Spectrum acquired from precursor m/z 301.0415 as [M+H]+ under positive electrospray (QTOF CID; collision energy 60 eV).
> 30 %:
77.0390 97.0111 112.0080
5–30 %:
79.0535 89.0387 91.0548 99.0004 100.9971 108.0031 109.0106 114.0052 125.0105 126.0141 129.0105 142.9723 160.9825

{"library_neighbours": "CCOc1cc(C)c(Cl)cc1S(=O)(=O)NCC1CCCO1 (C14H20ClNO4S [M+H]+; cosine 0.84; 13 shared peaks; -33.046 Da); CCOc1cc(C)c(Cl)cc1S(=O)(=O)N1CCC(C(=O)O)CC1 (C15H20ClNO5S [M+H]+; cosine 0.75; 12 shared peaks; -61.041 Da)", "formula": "C12H13ClN2O3S", "rdbe": "7", "smiles": "CCOc1cc(C)c(Cl)cc1S(=O)(=O)n1ccnc1"}
